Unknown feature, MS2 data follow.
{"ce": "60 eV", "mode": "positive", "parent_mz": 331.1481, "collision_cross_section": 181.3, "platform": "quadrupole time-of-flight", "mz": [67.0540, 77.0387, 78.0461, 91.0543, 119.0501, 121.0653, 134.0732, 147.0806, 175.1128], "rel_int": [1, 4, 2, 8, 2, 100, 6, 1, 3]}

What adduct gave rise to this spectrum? [M+H]+. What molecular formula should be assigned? C18H22N2O2S. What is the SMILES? COc1ccc(C2(C(=O)NCc3csc(C)n3)CCCC2)cc1. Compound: 1-(4-methoxyphenyl)-N-[(2-methyl-1,3-thiazol-4-yl)methyl]cyclopentane-1-carboxamide.
